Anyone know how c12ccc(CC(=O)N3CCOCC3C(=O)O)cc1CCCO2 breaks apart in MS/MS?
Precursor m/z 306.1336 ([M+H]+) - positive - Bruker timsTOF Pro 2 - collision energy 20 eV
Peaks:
(132.067, 1000)|(147.081, 752)|(306.134, 169)|(86.060, 151)
Ion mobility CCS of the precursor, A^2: 172.4
